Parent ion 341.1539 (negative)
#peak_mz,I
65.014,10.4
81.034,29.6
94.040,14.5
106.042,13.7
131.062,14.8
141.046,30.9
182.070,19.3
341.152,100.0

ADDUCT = [M-H]-
NEUTRAL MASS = 342.1604
CANDIDATE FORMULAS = C19H23ClN4 (+0.2 ppm), C17H19FN6O (+2.2 ppm), C13H27FN2O5S (-3.8 ppm), C12H22N8O2S (+7.4 ppm); 54 CHNOPSFCl formulas within 10 ppm
FORMULA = C17H19FN6O
PRECURSOR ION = C17H18FN6O-
SMILES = COC1CC(c2ncn[nH]2)N(Cc2ccn(-c3ccccc3F)n2)C1
INSTRUMENT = Bruker timsTOF Pro 2
COLLISION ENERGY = stepped 20/40/60 eV
CCS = 189.0
